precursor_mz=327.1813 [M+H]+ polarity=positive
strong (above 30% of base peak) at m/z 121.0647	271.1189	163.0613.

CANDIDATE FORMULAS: C18H22N4O2 (-0.8 ppm), C13H23ClN8 (+1.8 ppm), C15H31FO2S2 (-2.8 ppm), C11H22N10S (-2.9 ppm); 17 CHNOPSFCl formulas within 5 ppm
FORMULA: C18H22N4O2
FRAGMENTS: 271.1189 C14H15N4O2+, 163.0613 C7H7N4O+, 121.0647 C8H9O+
NEUTRAL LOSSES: C4H8 (butene) to 271.1189
GROUPS: methoxy, benzene ring, pyrazole
SMILES: CC(C)(C)n1ncc2c(C)nn(Cc3cccc(OC)c3)c(=O)c21
INSTRUMENT: Orbitrap ID-X
COLLISION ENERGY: 30% (normalized)
